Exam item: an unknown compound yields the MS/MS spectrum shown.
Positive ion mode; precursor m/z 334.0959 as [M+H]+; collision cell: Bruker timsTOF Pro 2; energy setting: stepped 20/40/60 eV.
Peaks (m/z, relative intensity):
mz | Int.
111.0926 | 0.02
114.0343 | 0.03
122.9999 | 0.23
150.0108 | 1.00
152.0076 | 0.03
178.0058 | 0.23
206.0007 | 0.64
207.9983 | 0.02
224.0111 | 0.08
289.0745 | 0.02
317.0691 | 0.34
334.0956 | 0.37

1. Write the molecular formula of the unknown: C16H16ClN3O3
2. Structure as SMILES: CC1CN(C(=O)c2coc(-c3ccccc3Cl)n2)CC1C(N)=O
3. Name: (3S,4S)-1-[2-(2-chlorophenyl)-1,3-oxazole-4-carbonyl]-4-methylpyrrolidine-3-carboxamide
